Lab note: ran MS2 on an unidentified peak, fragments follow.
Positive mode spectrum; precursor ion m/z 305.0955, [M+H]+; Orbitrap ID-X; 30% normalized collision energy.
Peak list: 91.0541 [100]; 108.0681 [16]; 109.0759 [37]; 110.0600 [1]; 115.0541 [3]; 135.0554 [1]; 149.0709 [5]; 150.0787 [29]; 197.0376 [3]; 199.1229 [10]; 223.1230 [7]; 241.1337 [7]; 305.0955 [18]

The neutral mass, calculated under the [M+H]+ assumption, is 305.0955 - 1.0073 = 304.0882 Da.
Formula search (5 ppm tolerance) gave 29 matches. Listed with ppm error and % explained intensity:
C15H16N2O3S +0.2 ppm, 100%
C13H10F2N6O -0.6 ppm, 89%
C9H17N6O2PS +3.6 ppm, 93%
Final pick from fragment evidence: C15H16N2O3S, at +0.2 ppm, RDBE 9.
Fragment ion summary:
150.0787 C8H10N2O+, loss of C7H7O2S
149.0709 C8H9N2O+, loss of C7H8O2S
109.0759 C6H9N2+, loss of C9H8O3S
108.0681 C6H8N2+, loss of C9H9O3S
91.0541 C7H7+, loss of C8H10N2O3S; benzyl/tropylium
Result: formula C15H16N2O3S, SMILES Cc1ccnc(NC(=O)CS(=O)(=O)Cc2ccccc2)c1
